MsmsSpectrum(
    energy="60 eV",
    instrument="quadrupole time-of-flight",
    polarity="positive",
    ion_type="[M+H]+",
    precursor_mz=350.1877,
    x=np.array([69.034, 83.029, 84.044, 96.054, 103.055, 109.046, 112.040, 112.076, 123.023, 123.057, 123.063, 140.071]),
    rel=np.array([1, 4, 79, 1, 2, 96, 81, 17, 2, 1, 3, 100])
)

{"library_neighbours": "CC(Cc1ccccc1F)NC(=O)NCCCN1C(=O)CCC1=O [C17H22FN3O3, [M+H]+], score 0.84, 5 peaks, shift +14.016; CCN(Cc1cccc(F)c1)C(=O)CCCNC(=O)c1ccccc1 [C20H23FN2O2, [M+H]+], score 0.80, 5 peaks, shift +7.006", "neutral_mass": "349.1802", "formula": "C18H24FN3O3", "fragments": "140.071 C7H10NO2+, 112.076 C6H10NO+, 112.040 C5H6NO2+, 109.046 C7H6F+, 84.044 C4H6NO+", "diagnostic_ions": "109.046 = fluorobenzyl", "groups": "imide, urea, benzene ring, aryl fluoride", "smiles": "CC(C)(CNC(=O)NCCCN1C(=O)CCC1=O)c1ccccc1F"}
